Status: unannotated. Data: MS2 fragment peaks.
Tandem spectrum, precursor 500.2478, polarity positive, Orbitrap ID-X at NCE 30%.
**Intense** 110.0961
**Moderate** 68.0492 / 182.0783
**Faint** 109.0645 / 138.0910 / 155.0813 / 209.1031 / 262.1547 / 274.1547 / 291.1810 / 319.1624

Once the [M+H]+ adduct is accounted for, M = 500.2478 - 1.0073 = 499.2405 Da.
Considering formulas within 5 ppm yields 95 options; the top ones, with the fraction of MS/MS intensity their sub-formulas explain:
C23H32F3N5O4 -0.2 ppm, 100%
C21H37N7O3S2 +1.2 ppm, 100%
C26H31F2N5O3 +2.1 ppm, 100%
C23H32F3N5O4 and C21H37N7O3S2 explain the fragments about equally well. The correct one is C23H32F3N5O4 (-0.2 ppm, RDBE 9).
Going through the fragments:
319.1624 C15H22F3N2O2+, loss of C8H11N3O2
182.0783 C7H11F3NO+, loss of C16H22N4O3
110.0961 C7H12N+, loss of C16H21F3N4O4
68.0492 C4H6N+, loss of C19H27F3N4O4
Fragment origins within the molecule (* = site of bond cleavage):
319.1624 *C1C2C(CN1C(=O)C(NC(=O)C(F)(F)F)C(C)(C)C)C2(C)C
182.0783 *C(NC(=O)C(F)(F)F)C(C)(C)C
110.0961 *C1C2C(CN1*)C2(C)C
Assigned: Nirmatrelvir / C23H32F3N5O4 / CC(C)(C)C(NC(=O)C(F)(F)F)C(=O)N1CC2C(C1C(=O)NC(C#N)CC1CCNC1=O)C2(C)C
